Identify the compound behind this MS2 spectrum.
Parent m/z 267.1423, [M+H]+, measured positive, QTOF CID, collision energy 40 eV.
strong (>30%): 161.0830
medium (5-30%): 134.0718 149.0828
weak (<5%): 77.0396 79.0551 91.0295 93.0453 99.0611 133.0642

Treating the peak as [M+H]+ leaves a neutral of 267.1423 - 1.0073 = 266.1350 Da.
Mass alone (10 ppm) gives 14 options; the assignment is C13H16F2N4, error +2.7 ppm, RDBE 7.
Annotated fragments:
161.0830 C8H9N4+, loss of C5H8F2
149.0828 C7H9N4+, loss of C6H8F2
134.0718 C7H8N3+, loss of C6H9F2N
133.0642 C7H7N3+, loss of C6H10F2N
79.0551 C6H7+, loss of C7H10F2N4
77.0396 C6H5+, loss of C7H12F2N4
Observed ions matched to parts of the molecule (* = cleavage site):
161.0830 *CNc1nnc(C)c(C)c1C#N
149.0828 *Nc1nnc(C)c(C)c1C#N
134.0718 *c1nnc(C)c(C)c1C#N
133.0642 *c1nnc(C)c(C)c1C#N
These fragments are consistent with 3-{[(2,2-difluorocyclopentyl)methyl]amino}-5,6-dimethylpyridazine-4-carbonitrile, C13H16F2N4 (Cc1nnc(NCC2CCCC2(F)F)c(C#N)c1C).
